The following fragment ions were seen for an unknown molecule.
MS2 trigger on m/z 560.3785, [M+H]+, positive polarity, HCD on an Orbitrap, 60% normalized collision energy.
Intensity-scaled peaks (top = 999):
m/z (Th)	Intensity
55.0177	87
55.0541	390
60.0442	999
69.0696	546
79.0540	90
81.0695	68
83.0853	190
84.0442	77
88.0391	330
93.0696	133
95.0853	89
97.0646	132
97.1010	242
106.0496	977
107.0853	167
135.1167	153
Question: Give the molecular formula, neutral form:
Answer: C29H53NO9
Question: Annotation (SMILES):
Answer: CC(C)CCCCC(CC(=O)NC(CO)C(=O)O)OC(=O)CC(CCC(C)C)OC(=O)CC(O)CCC(C)C
